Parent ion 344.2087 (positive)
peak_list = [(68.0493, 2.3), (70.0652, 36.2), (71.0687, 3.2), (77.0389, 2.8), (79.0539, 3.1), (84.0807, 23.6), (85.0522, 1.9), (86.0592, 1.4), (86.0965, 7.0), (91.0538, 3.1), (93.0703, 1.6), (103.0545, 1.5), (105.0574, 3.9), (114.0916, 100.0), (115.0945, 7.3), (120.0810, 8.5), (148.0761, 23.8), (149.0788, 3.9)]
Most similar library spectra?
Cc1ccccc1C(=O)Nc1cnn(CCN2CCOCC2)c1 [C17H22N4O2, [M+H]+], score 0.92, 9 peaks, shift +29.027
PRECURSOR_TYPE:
[M+H]+
Exact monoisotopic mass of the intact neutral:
343.2008
Formulas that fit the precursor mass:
C18H25N5O2 (+1.7 ppm), C14H30FNO7 (+2.3 ppm), C10H29N7O4S (+3.6 ppm), C11H30N5O5P (+8.6 ppm), C13H23F2N9 (-8.8 ppm); 29 CHNOPSFCl formulas within 10 ppm
Deduce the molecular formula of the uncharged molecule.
C18H25N5O2
Major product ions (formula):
148.0761 C9H10NO+, 120.0810 C8H10N+, 114.0916 C6H12NO+, 105.0574 C7H7N+, 91.0538 C7H7+, 86.0965 C5H12N+, 84.0807 C5H10N+, 70.0652 C4H8N+
What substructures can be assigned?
amide; tertiary amine; aniline nitrogen; benzene ring; morpholine; pyrazole
Which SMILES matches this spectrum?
C(Cn1cc(NC(=O)c2ccc(N(C)C)cc2)cn1)N1CCOCC1
MS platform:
Bruker timsTOF Pro 2
Energy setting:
60 eV
CCS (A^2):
193.3
